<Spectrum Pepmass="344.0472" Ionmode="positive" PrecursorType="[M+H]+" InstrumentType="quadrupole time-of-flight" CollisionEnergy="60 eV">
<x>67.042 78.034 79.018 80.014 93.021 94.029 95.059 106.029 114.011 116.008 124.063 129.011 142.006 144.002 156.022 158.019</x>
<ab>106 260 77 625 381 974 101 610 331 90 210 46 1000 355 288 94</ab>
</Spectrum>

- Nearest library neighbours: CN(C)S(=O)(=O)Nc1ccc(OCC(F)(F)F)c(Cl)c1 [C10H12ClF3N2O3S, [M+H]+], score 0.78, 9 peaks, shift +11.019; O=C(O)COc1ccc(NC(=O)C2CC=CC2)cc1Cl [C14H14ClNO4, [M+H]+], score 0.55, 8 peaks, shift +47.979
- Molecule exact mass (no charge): 343.0394
- Identify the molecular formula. C13H14ClN3O4S
- Structure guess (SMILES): CNC(=O)c1cc(S(=O)(=O)Nc2ccc(OC)c(Cl)c2)c[nH]1
